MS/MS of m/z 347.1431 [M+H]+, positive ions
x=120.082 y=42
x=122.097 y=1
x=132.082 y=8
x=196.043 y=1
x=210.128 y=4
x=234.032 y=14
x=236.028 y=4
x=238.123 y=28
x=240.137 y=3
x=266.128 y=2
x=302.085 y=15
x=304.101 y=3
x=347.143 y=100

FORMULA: C18H22N2O3S
SMILES: CCNS(=O)(=O)c1ccc(CC(=O)N(C)c2ccc(C)cc2)cc1
INSTRUMENT: Bruker timsTOF Pro 2
COLLISION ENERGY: 20 eV
CCS: 190.9
